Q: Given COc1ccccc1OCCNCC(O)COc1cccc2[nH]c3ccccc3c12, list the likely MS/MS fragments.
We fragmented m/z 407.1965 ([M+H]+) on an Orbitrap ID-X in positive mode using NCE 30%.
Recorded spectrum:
strong (>30%): 100.0754 224.1278 222.0912 283.1439
medium (5-30%): 180.1018 206.1173 407.1965 196.0754
